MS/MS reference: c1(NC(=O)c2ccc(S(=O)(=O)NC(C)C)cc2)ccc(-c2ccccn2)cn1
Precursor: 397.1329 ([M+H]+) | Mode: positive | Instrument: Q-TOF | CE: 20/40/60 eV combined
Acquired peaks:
strong (>30%): 397.1348 155.0615
medium (5-30%): 379.1236 226.0546 184.0085 162.0927 121.0295 120.0455
CCS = 205.6
